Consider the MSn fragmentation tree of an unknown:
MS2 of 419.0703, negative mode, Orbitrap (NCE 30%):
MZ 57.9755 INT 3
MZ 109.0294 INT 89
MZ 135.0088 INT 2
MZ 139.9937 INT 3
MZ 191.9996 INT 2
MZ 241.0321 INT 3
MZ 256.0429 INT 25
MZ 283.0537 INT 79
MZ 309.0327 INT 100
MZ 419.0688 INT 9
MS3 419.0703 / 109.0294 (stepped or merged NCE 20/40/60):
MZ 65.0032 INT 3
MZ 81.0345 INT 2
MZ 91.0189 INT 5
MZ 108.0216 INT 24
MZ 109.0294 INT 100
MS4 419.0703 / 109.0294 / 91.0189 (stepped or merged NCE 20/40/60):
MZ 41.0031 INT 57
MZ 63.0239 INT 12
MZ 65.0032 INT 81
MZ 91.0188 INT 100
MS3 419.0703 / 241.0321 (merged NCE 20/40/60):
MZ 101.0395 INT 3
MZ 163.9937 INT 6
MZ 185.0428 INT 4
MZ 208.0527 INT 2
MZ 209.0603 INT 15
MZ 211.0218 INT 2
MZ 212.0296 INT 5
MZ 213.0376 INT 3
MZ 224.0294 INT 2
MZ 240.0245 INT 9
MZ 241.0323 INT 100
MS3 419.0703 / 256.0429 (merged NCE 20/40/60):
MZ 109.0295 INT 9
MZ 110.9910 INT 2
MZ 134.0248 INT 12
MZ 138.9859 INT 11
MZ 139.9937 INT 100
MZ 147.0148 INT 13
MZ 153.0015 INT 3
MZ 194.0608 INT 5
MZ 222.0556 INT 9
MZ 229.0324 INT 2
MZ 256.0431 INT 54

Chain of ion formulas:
C22H15N2O5S-, minus C16H10N2O3S gives C6H5O2-, minus H2O gives C6H3O-
Give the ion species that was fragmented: [M-H]-
Which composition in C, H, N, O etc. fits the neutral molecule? C22H16N2O5S
Top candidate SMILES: O=C(Nc1nc(-c2ccc(O)c(O)c2)c(-c2ccccc2)s1)c1ccc(O)c(O)c1
Library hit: COH29
